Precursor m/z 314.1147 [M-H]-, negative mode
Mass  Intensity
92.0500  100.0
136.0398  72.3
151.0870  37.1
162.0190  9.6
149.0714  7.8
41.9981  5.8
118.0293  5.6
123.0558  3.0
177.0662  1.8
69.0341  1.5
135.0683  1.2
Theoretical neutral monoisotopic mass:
315.1219
Based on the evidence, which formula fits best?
C16H17N3O4
Which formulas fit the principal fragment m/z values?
151.0870 C8H11N2O-; 136.0398 C7H6NO2-; 92.0500 C6H6N-
Putative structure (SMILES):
c1cc(C(=O)O)ccc1NC(=O)c1c(CC)c(CC)n[nH]c1=O
Which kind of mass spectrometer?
Orbitrap ID-X
Energy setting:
NCE 45
